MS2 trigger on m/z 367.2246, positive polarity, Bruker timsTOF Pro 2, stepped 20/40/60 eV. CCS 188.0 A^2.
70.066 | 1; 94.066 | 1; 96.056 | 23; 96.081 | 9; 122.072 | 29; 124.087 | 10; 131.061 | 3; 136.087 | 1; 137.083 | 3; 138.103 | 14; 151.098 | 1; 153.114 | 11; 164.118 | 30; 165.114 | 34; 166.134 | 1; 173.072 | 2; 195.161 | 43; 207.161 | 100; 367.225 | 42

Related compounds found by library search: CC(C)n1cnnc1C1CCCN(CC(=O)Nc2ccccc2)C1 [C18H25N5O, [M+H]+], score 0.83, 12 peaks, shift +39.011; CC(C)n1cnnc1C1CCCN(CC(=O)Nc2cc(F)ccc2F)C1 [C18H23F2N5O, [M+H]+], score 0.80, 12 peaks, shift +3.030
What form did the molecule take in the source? [M+H]+
Neutral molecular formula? C20H26N6O
Top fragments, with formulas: 207.161 C11H19N4+; 195.161 C10H19N4+; 165.114 C8H13N4+
Structural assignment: CC(C)n1cnnc1C1CCCN(CCc2nc(-c3ccccc3)no2)C1
